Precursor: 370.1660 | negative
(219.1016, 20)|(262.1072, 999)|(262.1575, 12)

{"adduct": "[M-H]-", "neutral_mass": "371.1733", "candidate_formulas": "C21H25NO5 (0.0 ppm), C12H27F2N7S2 (-1.3 ppm), C16H28F3NO3S (-2.5 ppm), C16H25F4NO4 (+3.5 ppm); 28 CHNOPSFCl formulas within 5 ppm", "formula": "C21H25NO5", "fragments": "262.1072 C14H16NO4-", "smiles": "c1(OC(C)(C)C)ccc(CC(NC(=O)OCc2ccccc2)C(=O)O)cc1", "name": "Z-TYR(TBU)-OH", "instrument": "Orbitrap ID-X", "collision_energy": "15% (normalized)"}
